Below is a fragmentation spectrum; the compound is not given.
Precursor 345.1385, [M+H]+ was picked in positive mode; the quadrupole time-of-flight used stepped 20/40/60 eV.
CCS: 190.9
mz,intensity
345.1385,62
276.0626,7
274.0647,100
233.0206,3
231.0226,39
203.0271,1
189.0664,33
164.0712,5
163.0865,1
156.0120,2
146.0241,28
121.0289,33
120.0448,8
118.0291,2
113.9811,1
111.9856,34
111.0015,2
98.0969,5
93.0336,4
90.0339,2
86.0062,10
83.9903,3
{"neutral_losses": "C4H9N (pyrrolidine) to 274.0647", "formula": "C17H20N4O2S", "smiles": "O=C(NCCN1CCCC1)c1ccc(NC(=O)c2cscn2)cc1"}
